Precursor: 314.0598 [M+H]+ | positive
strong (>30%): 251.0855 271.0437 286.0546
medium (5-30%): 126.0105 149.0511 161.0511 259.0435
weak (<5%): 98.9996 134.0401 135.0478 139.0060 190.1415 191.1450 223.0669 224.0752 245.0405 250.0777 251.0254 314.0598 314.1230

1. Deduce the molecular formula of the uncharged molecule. C15H9ClFN5
2. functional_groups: benzene ring; indole; aryl fluoride; aryl chloride
3. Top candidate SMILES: Fc1ccc2[nH]cc(-c3nnnn3-c3ccc(Cl)cc3)c2c1
4. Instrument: Orbitrap ID-X
5. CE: NCE 30%
